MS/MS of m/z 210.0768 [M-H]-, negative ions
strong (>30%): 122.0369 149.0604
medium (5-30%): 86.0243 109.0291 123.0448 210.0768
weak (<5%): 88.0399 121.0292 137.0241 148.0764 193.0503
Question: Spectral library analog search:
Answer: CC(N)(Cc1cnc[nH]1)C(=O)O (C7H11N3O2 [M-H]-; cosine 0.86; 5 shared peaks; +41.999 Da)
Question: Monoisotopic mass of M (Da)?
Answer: 211.0845
Question: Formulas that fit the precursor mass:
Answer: C8H15F2NOS (-0.8 ppm), C10H13NO4 (-1.8 ppm), C5H14ClN5O2 (+2.2 ppm), C11H14FNS (+4.6 ppm)
Question: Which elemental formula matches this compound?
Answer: C10H13NO4
Question: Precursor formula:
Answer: C10H12NO4-
Question: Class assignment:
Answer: Phenylpropanoic acids
Question: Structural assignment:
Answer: c1cc(CC(C)(N)C(=O)O)cc(O)c1O
Question: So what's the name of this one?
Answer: methyldopa
Question: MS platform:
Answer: Orbitrap ID-X
Question: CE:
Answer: 30% (normalized)
